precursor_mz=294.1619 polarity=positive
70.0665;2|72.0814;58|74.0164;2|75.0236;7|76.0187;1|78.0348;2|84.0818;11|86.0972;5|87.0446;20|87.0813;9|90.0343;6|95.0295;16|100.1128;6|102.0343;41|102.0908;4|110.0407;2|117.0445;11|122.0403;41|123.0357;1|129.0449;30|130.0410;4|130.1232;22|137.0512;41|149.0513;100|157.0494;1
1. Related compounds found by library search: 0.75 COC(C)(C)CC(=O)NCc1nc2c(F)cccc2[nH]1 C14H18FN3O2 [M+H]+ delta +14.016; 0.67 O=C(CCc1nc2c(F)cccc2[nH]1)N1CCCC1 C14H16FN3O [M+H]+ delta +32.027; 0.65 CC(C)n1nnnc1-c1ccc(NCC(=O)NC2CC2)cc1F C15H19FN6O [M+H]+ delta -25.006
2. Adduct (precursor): [M+H]+
3. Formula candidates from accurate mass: C8H20FN9S (-0.1 ppm), C15H20FN3O2 (+2.3 ppm), C15H23N3OS (-5.3 ppm); 14 CHNOPSFCl formulas within 10 ppm
4. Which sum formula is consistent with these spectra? C15H20FN3O2
5. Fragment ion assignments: 149.0513 C8H6FN2+, 137.0512 C7H6FN2+, 129.0449 C8H5N2+, 102.0343 C7H4N+, 72.0814 C4H10N+
6. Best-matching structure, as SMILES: C(C)OC(=O)C(C)(C)N(C)Cc1nc2c(F)cccc2[nH]1
7. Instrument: Bruker timsTOF Pro 2
8. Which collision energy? 60 eV
9. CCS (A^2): 169.4
